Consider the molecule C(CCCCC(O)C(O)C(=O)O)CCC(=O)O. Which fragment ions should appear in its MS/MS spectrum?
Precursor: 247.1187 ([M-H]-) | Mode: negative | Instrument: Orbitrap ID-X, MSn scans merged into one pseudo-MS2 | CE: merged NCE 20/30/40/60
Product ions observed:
strong (>30%): 75.009 [C2H3O3-] 171.103 [C9H15O3-] 247.118 [C11H19O6-]
medium (5-30%): 72.993 [C2HO3-] 185.118 [C10H17O3-] 201.113 [C10H17O4-]
weak (<5%): 44.998 [CHO2-] 127.113 [C8H15O-]
